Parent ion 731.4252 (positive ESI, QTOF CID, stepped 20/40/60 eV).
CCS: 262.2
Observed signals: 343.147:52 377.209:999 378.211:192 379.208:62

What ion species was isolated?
[2M+Na]+
What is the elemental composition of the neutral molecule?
C19H26N6O
